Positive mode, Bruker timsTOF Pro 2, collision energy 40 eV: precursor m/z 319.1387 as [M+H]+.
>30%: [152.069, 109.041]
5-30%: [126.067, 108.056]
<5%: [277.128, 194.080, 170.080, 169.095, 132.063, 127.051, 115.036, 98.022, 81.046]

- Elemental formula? C13H17F3N4O2
- What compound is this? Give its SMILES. CC(=O)N1CC(NC(=O)c2c[nH]c(C)n2)CCC1C(F)(F)F
- Compound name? N-[1-acetyl-6-(trifluoromethyl)piperidin-3-yl]-2-methyl-1H-imidazole-4-carboxamide
